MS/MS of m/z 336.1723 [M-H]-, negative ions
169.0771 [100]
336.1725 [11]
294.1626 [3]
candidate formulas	C13H23N9S (-0.4 ppm), C20H23N3O2 (+1.6 ppm), C12H24F5N3O2 (+2.1 ppm), C12H27N5O4S (+3.6 ppm), C16H29ClFNO3 (-7.2 ppm); 29 CHNOPSFCl formulas within 10 ppm
formula	C20H23N3O2
neutral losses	C2H2O (ketene) to 294.1626
groups	amide; benzene ring; pyridine
smiles	N(C(=O)C1(NC(C)=O)CCCCC1)c1ccc(-c2ccccc2)cn1
instrument	Bruker timsTOF Pro 2
collision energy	20 eV
ccs	193.1
